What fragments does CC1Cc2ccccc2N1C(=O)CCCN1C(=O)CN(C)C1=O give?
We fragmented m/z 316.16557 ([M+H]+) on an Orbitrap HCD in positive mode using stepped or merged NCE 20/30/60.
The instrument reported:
44.04938 : 0.084 <C2H6N+>
99.05507 : 0.196 <C4H7N2O+>
127.05006 : 0.103 <C5H7N2O2+>
134.09632 : 0.163 <C9H12N+>
139.08648 : 0.494 <C7H11N2O+>
155.08139 : 0.478 <C7H11N2O2+>
183.07638 : 1.000 <C8H11N2O3+>
316.16546 : 0.121 <C17H22N3O3+>
